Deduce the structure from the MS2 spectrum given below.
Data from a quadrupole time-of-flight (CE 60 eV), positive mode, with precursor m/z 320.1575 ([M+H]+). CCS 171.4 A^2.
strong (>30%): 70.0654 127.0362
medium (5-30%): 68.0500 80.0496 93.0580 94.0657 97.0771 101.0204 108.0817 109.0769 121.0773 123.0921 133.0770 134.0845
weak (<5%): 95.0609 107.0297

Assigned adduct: [M+H]+. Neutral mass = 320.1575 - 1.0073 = 319.1502 Da.
Within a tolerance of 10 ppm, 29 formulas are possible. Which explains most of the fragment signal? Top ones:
C14H20F3N3O2 -1.7 ppm, 100%
C17H19F2N3O +1.9 ppm, 100%
C10H16F3N9 +6.7 ppm, 100%
Equal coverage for C17H19F2N3O and C10H16F3N9 in the MS/MS; the formula we report is C17H19F2N3O (+1.9 ppm, RDBE 9).
Product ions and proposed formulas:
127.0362 C7H5F2+, loss of C10H15N3O
123.0921 C7H11N2+, loss of C10H9F2NO
97.0771 C5H9N2+, loss of C12H11F2NO
94.0657 C6H8N+, loss of C11H12F2N2O
80.0496 C5H6N+, loss of C12H14F2N2O
70.0654 C4H8N+, loss of C13H12F2N2O; pyrrolinium (proline/pyrrolidine immonium)
68.0500 C4H6N+, loss of C13H14F2N2O
So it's Cc1n[nH]c(C)c1C1CCCN1C(=O)Cc1ccc(F)c(F)c1, which fits C17H19F2N3O.
